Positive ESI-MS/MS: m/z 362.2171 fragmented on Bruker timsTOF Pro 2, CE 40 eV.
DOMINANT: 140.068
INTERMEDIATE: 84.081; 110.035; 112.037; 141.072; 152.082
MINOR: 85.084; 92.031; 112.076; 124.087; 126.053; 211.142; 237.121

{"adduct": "[M+H]+", "neutral_mass": "361.2089", "precursor_ion": "C16H27F3N5O+", "fragments": "237.121 C10H16F3N2O+; 152.082 C7H10N3O+; 140.068 C5H9F3N+; 112.037 C3H5F3N+; 110.035 C4H4N3O+; 84.081 C5H10N+", "formula": "C16H26F3N5O", "rdbe": "5", "groups": "tertiary amine; urea; pyrrolidine; pyrazole; trifluoromethyl", "smiles": "CCCn1cc(NC(=O)N2CCC(CN(CC)CC(F)(F)F)C2)cn1"}
